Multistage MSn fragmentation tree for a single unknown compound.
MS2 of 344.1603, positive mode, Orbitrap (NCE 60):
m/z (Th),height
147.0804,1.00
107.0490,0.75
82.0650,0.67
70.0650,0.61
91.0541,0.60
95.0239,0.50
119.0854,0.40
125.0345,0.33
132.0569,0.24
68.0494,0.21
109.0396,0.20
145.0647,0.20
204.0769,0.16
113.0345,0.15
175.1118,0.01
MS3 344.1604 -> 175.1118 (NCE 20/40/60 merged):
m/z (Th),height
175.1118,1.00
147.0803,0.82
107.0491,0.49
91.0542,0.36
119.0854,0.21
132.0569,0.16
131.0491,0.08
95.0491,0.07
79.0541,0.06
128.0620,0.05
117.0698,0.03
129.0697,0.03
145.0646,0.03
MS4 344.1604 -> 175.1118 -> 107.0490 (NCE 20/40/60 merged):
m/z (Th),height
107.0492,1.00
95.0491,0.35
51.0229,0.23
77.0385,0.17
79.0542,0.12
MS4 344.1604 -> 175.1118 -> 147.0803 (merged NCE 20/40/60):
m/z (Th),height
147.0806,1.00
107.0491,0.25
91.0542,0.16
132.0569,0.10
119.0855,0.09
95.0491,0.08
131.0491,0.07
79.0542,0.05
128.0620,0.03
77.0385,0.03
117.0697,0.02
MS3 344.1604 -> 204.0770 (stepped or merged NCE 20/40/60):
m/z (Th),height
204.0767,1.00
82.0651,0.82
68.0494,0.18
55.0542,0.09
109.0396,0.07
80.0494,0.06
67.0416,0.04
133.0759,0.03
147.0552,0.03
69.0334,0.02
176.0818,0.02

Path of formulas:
C18H22N3O4+ -(C6H7N3O3)-> C12H15O+ -(C5H8)-> C7H7O+
C18H22N3O4+ -(C6H7N3O3)-> C12H15O+ -(C2H4)-> C10H11O+
C18H22N3O4+ -(C8H12O2)-> C10H10N3O2+
- Which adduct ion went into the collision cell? [M+H]+
- Neutral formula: C18H21N3O4
- Write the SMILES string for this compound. CCOc1ccc(C2CCCN2C(=O)Cn2ccc(C(=O)O)n2)cc1
